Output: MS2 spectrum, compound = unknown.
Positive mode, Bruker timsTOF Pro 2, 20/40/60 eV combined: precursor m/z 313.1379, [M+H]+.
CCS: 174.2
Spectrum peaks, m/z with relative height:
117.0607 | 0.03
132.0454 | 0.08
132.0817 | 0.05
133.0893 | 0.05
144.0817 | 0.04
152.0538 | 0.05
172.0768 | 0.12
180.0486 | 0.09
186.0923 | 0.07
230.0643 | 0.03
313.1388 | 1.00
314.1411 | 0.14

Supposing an [M+H]+ ion, M works out to 313.1379 - 1.0073 = 312.1306 Da.
10 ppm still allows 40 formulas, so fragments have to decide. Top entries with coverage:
C15H21FN2O2S -0.5 ppm, 72%
C18H20N2OS +3.2 ppm, 77%
C15H18F2N2O3 +6.6 ppm, 54%
C15H16N6O2 -9.1 ppm, 54%
Record: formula C18H20N2OS; mass accuracy +3.2 ppm; RDBE 10; chosen by fragment support.
Sub-formulas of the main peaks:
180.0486 C9H10NOS+, loss of C9H11N
152.0538 C8H10NS+, loss of C10H11NO
144.0817 C10H10N+, loss of C8H11NOS
133.0893 C9H11N+, loss of C9H10NOS
132.0817 C9H10N+, loss of C9H11NOS
132.0454 C8H6NO+, loss of C10H15NS
Annotated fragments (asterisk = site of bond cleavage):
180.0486 *C(=O)c1sc(CC2CC2)nc1C
152.0538 *c1sc(CC2CC2)nc1C
133.0893 *N1CCCc2ccccc21
132.0817 *N1CCCc2ccccc21
The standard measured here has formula C18H20N2OS and structure Cc1nc(CC2CC2)sc1C(=O)N1CCCc2ccccc21.
